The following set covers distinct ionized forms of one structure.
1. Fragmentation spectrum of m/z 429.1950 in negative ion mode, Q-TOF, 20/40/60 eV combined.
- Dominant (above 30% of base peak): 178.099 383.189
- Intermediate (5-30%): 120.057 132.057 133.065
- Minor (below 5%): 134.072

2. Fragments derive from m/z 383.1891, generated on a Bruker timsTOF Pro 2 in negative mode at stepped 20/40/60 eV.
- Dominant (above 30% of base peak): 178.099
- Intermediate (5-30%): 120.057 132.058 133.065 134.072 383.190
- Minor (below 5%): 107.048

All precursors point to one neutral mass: 384.1968 from 429.1950 as [M+HCOO]-; 384.1964 from 383.1891 as [M-H]-.
{"formula": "C21H25FN4O2", "fragments": "from the [M-H]- precursor, 134.072 C7H8N3-, 120.057 C6H6N3-", "smiles": "O=C(Nc1ccc(N2CCOCC2)nc1)NC1(c2ccc(F)cc2)CCCC1"}
